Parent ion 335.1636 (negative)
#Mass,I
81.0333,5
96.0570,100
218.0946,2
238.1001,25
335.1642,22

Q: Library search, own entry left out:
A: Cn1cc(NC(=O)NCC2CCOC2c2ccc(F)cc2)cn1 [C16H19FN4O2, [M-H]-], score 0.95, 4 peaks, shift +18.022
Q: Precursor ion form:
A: [M-H]-
Q: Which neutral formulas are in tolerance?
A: C15H21FN6O2 (-0.4 ppm), C23H22F2 (+5.7 ppm), C20H29ClS (+9.0 ppm); 38 CHNOPSFCl formulas within 10 ppm
Q: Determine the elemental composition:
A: C15H21FN6O2
Q: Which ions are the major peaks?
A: 238.1001 C11H13FN3O2-, 96.0570 C4H6N3-, 81.0333 C5H5O-
Q: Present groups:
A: tertiary amine; urea; pyrrolidine; pyrazole
Q: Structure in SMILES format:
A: Cc1cc(CN2CC(F)CC2CNC(=O)Nc2ccnn2C)on1
Q: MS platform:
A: Bruker timsTOF Pro 2
Q: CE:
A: 20 eV
Q: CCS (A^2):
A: 187.8
